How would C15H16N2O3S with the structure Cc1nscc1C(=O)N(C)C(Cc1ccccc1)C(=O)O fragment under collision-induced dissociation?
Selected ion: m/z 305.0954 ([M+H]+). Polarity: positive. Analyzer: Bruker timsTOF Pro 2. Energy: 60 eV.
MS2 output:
77.040 ... 4 | 79.055 ... 5 | 84.975 ... 64 | 91.055 ... 9 | 98.007 ... 13 | 99.015 ... 2 | 103.055 ... 8 | 105.070 ... 6 | 118.066 ... 19 | 119.073 ... 39 | 126.001 ... 100 | 134.097 ... 15
CCS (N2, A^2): 165.2
